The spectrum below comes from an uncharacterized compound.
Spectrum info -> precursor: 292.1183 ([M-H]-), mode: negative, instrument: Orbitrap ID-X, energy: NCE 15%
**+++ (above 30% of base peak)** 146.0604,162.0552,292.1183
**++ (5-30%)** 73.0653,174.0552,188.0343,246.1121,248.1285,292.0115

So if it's [M-H]-, the molecule itself is 292.1183 + 1.0073 = 293.1256 Da.
Formula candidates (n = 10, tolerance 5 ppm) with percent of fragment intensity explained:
C15H19NO5 -2.5 ppm, 100%
C8H16FN7O4 +2.7 ppm, 83%
C6H18F3N7OS +3.5 ppm, 57%
C15H19NO5 was retained as the molecular formula: -2.5 ppm, RDBE 7, best fragment agreement.
Main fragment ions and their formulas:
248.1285 C14H18NO3-, loss of carbon dioxide (CO2)
246.1121 C14H16NO3-, loss of formic acid (or H2O + CO) (CH2O2)
188.0343 C10H6NO3-, loss of C5H12O2
174.0552 C10H8NO2-, loss of C5H10O3
162.0552 C9H8NO2-, loss of C6H10O3
146.0604 C9H8NO-, loss of C6H10O4
73.0653 C4H9O-, loss of C11H9NO4
Each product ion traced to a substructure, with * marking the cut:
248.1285 *C1c2ccc(O)cc2CCN1C(=O)OC(C)(C)C
246.1121 *C1c2ccc(O)cc2CCN1C(=O)OC(C)(C)C
188.0343 *OC(=O)N1CCc2cc(O)ccc2C1*
146.0604 *C1c2ccc(O)cc2CCN1*
Our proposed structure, CC(C)(C)OC(=O)N1CCc2cc(O)ccc2C1C(=O)O, matches the formula C15H19NO5.
